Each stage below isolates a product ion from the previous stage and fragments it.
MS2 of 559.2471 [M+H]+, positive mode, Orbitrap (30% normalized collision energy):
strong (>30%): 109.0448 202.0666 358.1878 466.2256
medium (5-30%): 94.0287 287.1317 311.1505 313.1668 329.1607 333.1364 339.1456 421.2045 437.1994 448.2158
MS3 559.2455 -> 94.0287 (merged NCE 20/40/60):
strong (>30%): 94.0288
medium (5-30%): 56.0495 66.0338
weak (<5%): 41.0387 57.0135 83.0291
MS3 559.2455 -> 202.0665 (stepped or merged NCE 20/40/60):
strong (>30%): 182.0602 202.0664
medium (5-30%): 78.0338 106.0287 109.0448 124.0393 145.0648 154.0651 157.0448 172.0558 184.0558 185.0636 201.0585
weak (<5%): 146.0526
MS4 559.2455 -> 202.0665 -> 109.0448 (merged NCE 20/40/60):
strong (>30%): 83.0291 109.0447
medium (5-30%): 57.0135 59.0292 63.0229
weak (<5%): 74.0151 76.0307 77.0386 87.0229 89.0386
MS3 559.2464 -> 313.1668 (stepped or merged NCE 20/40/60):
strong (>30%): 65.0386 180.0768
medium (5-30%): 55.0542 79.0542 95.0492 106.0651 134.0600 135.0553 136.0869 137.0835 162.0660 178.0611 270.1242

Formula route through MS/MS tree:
C30H32FN6O4+ -(C25H28FN5O3)-> C5H4NO+
{"formula": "C30H31FN6O4", "smiles": "COc1c(C)cc(NC(=O)c2nn(Cc3ccc(F)cc3)c3c2CN(C(=O)c2ccc[nH]2)CC3(C)C(N)=O)cc1C"}
